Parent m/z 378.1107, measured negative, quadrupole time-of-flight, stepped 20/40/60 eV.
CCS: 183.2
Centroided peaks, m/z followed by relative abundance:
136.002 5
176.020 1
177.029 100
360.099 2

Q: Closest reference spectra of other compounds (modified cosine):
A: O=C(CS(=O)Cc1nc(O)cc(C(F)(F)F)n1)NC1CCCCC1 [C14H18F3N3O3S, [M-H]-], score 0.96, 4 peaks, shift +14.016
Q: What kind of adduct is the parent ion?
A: [M-H]-
Q: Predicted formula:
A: C15H20F3N3O3S
Q: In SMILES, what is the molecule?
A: CC1CCC(NC(=O)CS(=O)Cc2nc(O)cc(C(F)(F)F)n2)CC1
